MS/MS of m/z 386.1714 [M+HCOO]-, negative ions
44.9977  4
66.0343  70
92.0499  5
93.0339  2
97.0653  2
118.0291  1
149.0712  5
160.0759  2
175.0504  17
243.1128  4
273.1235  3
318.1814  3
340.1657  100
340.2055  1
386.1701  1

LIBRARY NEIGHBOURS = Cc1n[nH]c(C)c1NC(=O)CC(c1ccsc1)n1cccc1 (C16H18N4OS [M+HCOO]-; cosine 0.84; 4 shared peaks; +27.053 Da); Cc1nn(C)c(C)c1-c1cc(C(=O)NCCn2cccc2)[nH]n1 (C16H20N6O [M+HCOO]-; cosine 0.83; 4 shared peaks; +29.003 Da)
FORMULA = C19H23N3O3
FRAGMENTS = 340.1657 C19H22N3O3-, 175.0504 C9H7N2O2-, 66.0343 C4H4N-
NEUTRAL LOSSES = CH2O2 (formic acid from the adduct) to 340.1657
RDBE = 10
SMILES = CNC(=O)c1cccc(NC(=O)CC2(n3cccc3)CCOCC2)c1
INSTRUMENT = Orbitrap ID-X
COLLISION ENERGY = merged NCE 15/20/60
